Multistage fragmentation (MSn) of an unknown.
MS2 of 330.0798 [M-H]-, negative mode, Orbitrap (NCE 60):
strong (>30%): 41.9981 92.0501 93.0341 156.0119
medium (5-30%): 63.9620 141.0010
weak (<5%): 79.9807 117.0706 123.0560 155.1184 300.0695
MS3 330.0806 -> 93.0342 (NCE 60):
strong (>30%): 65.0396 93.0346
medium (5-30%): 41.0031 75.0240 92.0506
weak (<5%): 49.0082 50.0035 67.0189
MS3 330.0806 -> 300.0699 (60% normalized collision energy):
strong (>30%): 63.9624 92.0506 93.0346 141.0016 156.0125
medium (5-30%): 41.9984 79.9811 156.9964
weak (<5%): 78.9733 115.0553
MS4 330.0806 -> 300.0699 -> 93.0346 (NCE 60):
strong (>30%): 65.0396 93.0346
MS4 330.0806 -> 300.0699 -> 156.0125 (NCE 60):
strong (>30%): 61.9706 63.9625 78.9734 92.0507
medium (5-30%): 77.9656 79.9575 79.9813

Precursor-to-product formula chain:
C17H16NO4S- -(CH2O)-> C16H14NO3S- -(C10H8O)-> C6H6NO2S-
formula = C17H17NO4S
smiles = O=C(CC1OCCc2ccccc21)NS(=O)(=O)c1ccccc1
